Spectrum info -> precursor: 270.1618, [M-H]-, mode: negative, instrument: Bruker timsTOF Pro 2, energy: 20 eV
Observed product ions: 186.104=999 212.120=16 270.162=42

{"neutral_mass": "271.1685", "precursor_ion": "C16H20N3O-", "fragments": "186.104 C11H12N3-", "formula": "C16H21N3O", "rdbe": "8", "groups": "alcohol; benzene ring; pyrimidine", "name": "(1s,3r)-1-methyl-3-{[6-(propan-2-yl)quinazolin-4-yl]amino}cyclobutan-1-ol", "smiles": "CC(C)c1ccc2ncnc(NC3CC(C)(O)C3)c2c1"}
